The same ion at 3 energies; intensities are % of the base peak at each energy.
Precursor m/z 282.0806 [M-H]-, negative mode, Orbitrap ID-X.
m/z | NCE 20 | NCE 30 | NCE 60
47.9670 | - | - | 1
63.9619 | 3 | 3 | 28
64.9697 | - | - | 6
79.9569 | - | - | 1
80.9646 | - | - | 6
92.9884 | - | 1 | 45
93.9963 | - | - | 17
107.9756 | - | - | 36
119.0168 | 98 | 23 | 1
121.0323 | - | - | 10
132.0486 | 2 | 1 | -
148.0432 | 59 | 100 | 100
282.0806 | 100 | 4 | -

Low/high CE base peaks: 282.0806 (C13H16NO4S-) / 148.0432 (C5H10NO2S-).
1. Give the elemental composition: C13H17NO4S
2. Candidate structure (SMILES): CN(Cc1ccc(C(=O)O)cc1)S(=O)(=O)CC1CC1
